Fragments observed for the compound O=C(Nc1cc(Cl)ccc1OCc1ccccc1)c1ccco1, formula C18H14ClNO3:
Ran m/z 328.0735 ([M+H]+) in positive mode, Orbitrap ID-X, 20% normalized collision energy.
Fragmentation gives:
mz  Abundance
328.071  4
250.026  3
181.043  2
163.039  11
159.080  5
95.012  24
91.054  100
